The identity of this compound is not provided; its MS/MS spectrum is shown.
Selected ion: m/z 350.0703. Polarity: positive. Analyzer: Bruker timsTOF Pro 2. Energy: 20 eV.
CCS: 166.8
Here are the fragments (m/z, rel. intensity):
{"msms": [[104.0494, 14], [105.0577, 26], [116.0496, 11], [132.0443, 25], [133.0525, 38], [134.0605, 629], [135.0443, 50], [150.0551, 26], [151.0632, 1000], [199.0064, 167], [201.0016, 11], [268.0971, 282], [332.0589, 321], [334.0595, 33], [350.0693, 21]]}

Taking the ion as [M+H]+, the neutral mass is 350.0703 - 1.0073 = 349.0630 Da.
100 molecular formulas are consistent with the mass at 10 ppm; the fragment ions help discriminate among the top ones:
C16H13ClFN3O3 +0.2 ppm, 98%
C13H16FNO7S -0.4 ppm, 99%
C9H13ClFN9OS -1.7 ppm, 99%
C16H15NO6S +2.9 ppm, 99%
C14H17F2NO3S2 +3.5 ppm, 99%
Tied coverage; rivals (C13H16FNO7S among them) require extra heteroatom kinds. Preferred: C16H15NO6S, +2.9 ppm, RDBE 10.
Fragment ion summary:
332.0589 C16H14NO5S+, loss of water (H2O)
199.0064 C8H7O4S+, loss of C8H9NO2
151.0632 C8H9NO2+, loss of C8H7O4S
135.0443 C8H7O2+, loss of C8H9NO4S
134.0605 C8H8NO+, loss of C8H8O5S
133.0525 C8H7NO+, loss of C8H9O5S
Structural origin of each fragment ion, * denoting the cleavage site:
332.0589 *C(=O)c1ccccc1N(C)S(=O)(=O)c1cccc2c1OCCO2
199.0064 *S(=O)(=O)c1cccc2c1OCCO2
151.0632 *N(C)c1ccccc1C(=O)O
135.0443 *c1cccc2c1OCCO2
Answer: 2-(N-methyl-2,3-dihydro-1,4-benzodioxine-5-sulfonamido)benzoic acid; C16H15NO6S; CN(c1ccccc1C(=O)O)S(=O)(=O)c1cccc2c1OCCO2
